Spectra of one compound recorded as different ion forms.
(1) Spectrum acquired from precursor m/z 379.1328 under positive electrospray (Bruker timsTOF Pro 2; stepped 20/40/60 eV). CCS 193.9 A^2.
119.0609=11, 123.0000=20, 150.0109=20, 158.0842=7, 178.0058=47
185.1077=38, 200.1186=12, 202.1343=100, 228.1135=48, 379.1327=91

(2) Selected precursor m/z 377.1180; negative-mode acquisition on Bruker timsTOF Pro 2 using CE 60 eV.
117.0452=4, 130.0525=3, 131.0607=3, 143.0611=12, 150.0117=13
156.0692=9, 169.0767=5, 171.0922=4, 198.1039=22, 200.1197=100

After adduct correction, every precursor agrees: 378.1255 from 379.1328 as [M+H]+, 378.1253 from 377.1180 as [M-H]-.
1. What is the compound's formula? C21H19ClN4O
2. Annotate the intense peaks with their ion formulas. from the [M-H]- precursor, 200.1197 C12H14N3-; 198.1039 C12H12N3-; 156.0692 C10H8N2-; 150.0117 C8H5ClN-; 143.0611 C9H7N2-
3. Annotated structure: O=C(c1cc2cc(Cl)ccc2[nH]1)N1CCC(c2nc3ccccc3[nH]2)CC1
